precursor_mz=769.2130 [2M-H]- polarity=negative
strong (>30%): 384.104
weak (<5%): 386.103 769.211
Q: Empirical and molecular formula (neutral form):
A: C16H20FN3O5S
Q: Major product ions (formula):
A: 384.104 C16H19FN3O5S-
Q: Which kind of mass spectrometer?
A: Bruker timsTOF Pro 2
Q: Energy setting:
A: 20 eV
Q: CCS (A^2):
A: 266.1
